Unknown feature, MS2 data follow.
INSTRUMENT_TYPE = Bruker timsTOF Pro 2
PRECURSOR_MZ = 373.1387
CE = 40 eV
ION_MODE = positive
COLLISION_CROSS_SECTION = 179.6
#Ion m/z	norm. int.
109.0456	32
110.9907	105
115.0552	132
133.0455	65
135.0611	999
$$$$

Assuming [M+H]+, what neutral mass results? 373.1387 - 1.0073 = 372.1314 Da.
Taking C20H21FN2O2S from the 114 candidates at 10 ppm (+1.7 ppm error, RDBE 11).
Main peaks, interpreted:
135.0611 C9H8F+, loss of C11H14N2O2S
133.0455 C9H6F+, loss of C11H16N2O2S
109.0456 C7H6F+, loss of C13H16N2O2S; fluorobenzyl
Fragmentation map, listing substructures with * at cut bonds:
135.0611 *C1(c2ccc(F)cc2)CC1
133.0455 *C1(c2ccc(F)cc2)CC1
The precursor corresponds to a C20H21FN2O2S species with structure O=C(c1ccsc1)N1CCCN(C(=O)C2(c3ccc(F)cc3)CC2)CC1.
